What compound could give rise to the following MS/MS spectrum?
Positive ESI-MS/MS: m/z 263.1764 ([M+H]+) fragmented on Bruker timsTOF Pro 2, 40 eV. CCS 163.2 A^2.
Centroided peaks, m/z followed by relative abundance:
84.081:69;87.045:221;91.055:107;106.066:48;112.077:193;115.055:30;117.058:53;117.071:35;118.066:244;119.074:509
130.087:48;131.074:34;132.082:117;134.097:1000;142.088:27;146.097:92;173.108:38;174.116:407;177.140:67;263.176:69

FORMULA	C15H22N2O2
SMILES	Cc1ccccc1N1CCN(CCCC(=O)O)CC1
